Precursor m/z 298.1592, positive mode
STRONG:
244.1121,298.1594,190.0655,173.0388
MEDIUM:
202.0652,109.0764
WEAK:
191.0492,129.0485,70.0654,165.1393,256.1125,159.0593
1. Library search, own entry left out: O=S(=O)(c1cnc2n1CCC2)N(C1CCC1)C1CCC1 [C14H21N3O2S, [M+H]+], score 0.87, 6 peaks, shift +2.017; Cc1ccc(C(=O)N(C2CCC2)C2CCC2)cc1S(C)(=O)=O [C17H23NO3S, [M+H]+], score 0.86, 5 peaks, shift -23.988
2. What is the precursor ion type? [M+H]+
3. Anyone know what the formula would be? C14H23N3O2S
4. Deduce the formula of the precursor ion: C14H24N3O2S+
5. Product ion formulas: 244.1121 C10H18N3O2S+; 202.0652 C7H12N3O2S+; 109.0764 C6H9N2+
6. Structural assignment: CC(C)c1nc(S(=O)(=O)N(CC2CC2)CC2CC2)c[nH]1
7. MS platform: Bruker timsTOF Pro 2
8. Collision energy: 20/40/60 eV combined
9. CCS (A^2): 171.4
